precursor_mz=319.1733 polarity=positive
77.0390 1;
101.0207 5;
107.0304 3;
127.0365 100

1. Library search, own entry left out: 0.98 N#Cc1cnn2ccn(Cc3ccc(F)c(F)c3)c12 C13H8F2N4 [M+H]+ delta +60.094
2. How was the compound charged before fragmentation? [M+H]+
3. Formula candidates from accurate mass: C17H20F2N4 (+1.3 ppm), C11H23ClN8O (-7.3 ppm), C19H23FO3 (+9.1 ppm); 30 CHNOPSFCl formulas within 10 ppm
4. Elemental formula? C17H20F2N4
5. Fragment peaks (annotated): 127.0365 C7H5F2+
6. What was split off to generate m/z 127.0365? C10H16N4
7. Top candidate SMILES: C1CC1c1nnc(CN(C)Cc2ccc(F)c(F)c2)n1C1CC1
8. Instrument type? Bruker timsTOF Pro 2
9. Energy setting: 60 eV
10. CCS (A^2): 168.1
